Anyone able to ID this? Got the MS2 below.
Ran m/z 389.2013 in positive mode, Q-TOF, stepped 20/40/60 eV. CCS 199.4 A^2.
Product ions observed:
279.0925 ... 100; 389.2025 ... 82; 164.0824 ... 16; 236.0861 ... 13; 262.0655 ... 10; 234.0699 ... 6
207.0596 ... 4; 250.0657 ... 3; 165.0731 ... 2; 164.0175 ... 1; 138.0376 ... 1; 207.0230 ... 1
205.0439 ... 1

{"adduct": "[M+H]+", "formula": "C20H28N4O2S", "smiles": "Cc1c(C)nn(C)c(=O)c1-c1nc(C)c(C(=O)NC2(C)CCCCCC2)s1"}
